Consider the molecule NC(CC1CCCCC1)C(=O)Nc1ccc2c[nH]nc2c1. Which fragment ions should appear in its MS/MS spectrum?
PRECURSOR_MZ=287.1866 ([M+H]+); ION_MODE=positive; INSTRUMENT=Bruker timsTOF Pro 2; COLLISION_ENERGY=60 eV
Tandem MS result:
Strong (>30%):
80.050 [C5H6N+]	83.086 [C6H11+]	107.061 [C6H7N2+]	117.045 [C7H5N2+]	134.072 [C7H8N3+]
Medium (5-30%):
90.034	133.064 [C9H9O+]
Weak (<5%):
77.039 [C6H5+]	126.128 [C8H16N+]	132.056 [C7H6N3+]
CCS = 183.2
